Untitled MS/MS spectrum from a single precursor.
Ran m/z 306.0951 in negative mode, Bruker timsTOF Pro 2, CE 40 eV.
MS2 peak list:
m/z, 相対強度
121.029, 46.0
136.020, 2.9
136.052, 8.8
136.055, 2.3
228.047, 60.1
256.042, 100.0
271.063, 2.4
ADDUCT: [M-H]-
FORMULA: C16H15F2NO3
SMILES: COc1ccc(CC(=O)Nc2ccc(F)cc2F)cc1OC
